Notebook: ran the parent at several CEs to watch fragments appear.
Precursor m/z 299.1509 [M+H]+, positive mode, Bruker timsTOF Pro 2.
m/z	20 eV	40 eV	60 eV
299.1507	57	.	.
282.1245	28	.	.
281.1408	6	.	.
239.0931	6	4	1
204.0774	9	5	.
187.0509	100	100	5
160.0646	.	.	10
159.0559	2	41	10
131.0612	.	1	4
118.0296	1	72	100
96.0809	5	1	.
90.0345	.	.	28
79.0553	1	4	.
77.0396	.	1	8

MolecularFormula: C16H18N4O2. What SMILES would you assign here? Cc1nc2cc(C(=O)N3CC4CCC4(N)C3)ccc2c(=O)[nH]1.
